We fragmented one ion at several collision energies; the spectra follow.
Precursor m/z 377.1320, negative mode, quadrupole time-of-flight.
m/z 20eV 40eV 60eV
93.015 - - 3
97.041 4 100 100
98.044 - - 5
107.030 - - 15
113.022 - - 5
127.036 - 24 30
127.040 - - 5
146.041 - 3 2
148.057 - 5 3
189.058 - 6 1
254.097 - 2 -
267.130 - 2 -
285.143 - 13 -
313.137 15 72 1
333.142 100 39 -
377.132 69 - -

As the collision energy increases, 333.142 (C18H19F2N2O2-) gives way to 97.041 (C4H5N2O-) as the dominant ion.
- Which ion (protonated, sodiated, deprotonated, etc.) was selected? [M-H]-
- Which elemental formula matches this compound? C19H20F2N2O4
- Candidate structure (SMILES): O=C(O)c1coc(CN2C3CCC2CC(O)(Cc2ccc(F)cc2F)C3)n1
